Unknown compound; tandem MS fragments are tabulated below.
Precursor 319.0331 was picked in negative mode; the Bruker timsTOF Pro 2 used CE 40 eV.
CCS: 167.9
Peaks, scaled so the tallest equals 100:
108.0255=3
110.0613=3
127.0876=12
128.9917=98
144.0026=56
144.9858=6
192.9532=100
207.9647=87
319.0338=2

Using [M-H]-, the arithmetic 319.0331 + 1.0073 gives 320.0404 Da for M.
Elemental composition C12H14ClFN2O3S (+1.9 ppm, RDBE 6), picked from 95 formulas within 10 ppm.
Explained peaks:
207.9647 C6H4ClFNO2S-, loss of C6H9NO
192.9532 C6H3ClFO2S-, loss of C6H10N2O
128.9917 C6H3ClF-, loss of C6H10N2O3S
127.0876 C6H11N2O-, loss of C6H2ClFO2S
Parts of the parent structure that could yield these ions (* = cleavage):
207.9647 *NS(=O)(=O)c1cc(F)cc(Cl)c1
192.9532 *S(=O)(=O)c1cc(F)cc(Cl)c1
128.9917 *c1cc(F)cc(Cl)c1
127.0876 *NCC1(CC(N)=O)CC1
Hence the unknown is C1(CNS(=O)(=O)c2cc(F)cc(Cl)c2)(CC(N)=O)CC1, corresponding to C12H14ClFN2O3S.
